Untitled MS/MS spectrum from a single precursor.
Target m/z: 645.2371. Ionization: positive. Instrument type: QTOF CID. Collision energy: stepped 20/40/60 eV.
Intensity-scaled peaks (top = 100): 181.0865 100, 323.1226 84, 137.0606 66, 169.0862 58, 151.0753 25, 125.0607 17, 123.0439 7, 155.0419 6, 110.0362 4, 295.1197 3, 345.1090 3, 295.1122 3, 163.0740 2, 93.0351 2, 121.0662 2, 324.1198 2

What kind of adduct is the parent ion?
[2M+H]+
What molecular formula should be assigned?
C13H17F3N2O4
Any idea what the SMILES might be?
N(CC(F)(F)F)C(=O)NCc1ccc(OCCO)c(OC)c1
